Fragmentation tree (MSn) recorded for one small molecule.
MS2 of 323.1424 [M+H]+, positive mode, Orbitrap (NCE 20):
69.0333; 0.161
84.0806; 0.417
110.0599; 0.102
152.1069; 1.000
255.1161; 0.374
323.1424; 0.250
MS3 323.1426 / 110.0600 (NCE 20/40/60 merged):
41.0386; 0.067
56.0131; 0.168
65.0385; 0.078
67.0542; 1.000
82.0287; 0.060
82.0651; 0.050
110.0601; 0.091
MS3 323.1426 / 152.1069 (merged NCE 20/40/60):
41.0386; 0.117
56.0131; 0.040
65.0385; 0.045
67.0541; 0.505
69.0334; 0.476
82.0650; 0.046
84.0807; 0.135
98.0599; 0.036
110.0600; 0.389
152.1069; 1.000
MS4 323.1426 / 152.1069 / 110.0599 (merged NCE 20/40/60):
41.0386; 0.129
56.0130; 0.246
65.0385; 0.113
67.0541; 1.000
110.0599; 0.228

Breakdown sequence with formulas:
C16H23N2O3S+, minus C10H15NO2S gives C6H8NO+
C16H23N2O3S+, minus C7H9NO2S gives C9H14NO+, minus C3H6 gives C6H8NO+
{"formula": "C16H22N2O3S", "smiles": "Cc1ccccc1S(=O)(=O)NC1CCN(C(=O)C2CC2)CC1"}
